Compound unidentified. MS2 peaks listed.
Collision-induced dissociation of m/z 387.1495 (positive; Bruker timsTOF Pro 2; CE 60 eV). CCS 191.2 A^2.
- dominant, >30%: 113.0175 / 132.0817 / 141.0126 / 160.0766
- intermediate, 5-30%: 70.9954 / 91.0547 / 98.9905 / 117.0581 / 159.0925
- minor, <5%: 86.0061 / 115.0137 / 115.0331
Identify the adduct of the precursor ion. [M+H]+. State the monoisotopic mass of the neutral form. 386.1413. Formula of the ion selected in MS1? C19H23N4O3S+. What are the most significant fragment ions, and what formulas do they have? 160.0766 C10H10NO+, 132.0817 C9H10N+, 113.0175 C4H5N2S+. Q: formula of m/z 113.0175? C4H5N2S+. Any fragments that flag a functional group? 91.0547 = benzyl/tropylium. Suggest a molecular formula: C19H22N4O3S. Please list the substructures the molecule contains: amide; lactam; benzene ring; thiazole. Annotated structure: CC(C)C(=O)Nc1nc(CC(=O)NCCN2C(=O)Cc3ccccc32)cs1.
